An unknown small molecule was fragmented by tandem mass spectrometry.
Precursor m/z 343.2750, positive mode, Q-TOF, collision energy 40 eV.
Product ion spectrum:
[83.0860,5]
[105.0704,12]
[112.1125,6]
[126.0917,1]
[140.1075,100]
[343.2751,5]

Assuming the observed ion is [M+H]+, M is 343.2750 - 1.0073 = 342.2677 Da.
Q: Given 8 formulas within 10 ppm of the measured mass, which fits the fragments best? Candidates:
C19H35FN2O2 -1.6 ppm, 90%
C22H34N2O +1.8 ppm, 100%
C15H31FN8 +6.3 ppm, 19%
C19H38N2OS -8.1 ppm, 90%
Consensus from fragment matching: C22H34N2O (+1.8 ppm error, RDBE 7).
Peak-by-peak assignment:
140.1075 C8H14NO+, loss of C14H21N
112.1125 C7H14N+, loss of C15H21NO
105.0704 C8H9+, loss of C14H26N2O
83.0860 C6H11+, loss of C16H24N2O
Conclusion: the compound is Cc1cccc(C2(CNC(=O)C3CCN(C)C(C)C3)CCCCC2)c1, formula C22H34N2O.
